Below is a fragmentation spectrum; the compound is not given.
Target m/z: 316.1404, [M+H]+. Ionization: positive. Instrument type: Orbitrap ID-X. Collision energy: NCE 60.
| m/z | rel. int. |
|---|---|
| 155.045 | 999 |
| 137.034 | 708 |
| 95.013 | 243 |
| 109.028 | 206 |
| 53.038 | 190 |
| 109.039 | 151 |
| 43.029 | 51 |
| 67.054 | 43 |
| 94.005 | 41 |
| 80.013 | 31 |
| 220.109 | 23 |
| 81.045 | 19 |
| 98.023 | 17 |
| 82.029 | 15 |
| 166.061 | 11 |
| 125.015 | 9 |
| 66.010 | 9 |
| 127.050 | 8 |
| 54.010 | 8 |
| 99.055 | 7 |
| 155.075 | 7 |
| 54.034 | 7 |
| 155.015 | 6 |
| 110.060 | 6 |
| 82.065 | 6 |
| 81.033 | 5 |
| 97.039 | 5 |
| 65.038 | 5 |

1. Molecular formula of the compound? C15H17N5O3
2. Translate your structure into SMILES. C1CC(Oc2cccnn2)CN(C(=O)c2ccc(=O)n(C)n2)C1
